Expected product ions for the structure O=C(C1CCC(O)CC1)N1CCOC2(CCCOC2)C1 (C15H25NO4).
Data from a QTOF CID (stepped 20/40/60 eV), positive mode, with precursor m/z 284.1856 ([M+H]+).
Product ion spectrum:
| 284.186 | 100 |,
| 97.066 | 46 |,
| 81.071 | 35 |,
| 158.118 | 19 |,
| 79.056 | 14 |,
| 200.129 | 10 |,
| 140.108 | 10 |,
| 74.061 | 5 |,
| 171.103 | 4 |,
| 77.039 | 4 |,
| 153.092 | 3 |,
| 114.092 | 3 |,
| 266.176 | 2 |
Collision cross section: 165.5
